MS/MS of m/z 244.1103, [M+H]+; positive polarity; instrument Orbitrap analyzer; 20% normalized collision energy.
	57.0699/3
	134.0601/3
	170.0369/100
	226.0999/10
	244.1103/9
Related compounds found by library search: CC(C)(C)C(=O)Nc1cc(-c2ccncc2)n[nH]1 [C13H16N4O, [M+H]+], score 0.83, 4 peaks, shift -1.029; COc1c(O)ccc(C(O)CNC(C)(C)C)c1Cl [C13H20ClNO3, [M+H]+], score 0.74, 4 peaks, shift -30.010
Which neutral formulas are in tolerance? C7H15F2N3O4 (-0.2 ppm), C5H18ClN7S (-1.1 ppm), C12H18ClNO2 (+1.7 ppm), C9H19ClFNO3 (-3.0 ppm); 8 CHNOPSFCl formulas within 5 ppm
Identify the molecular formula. C12H18ClNO2
Any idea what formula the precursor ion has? C12H19ClNO2+
Assigned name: Hoku-81
Give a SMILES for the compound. CC(C)(C)NCC(O)c1ccc(O)cc1Cl
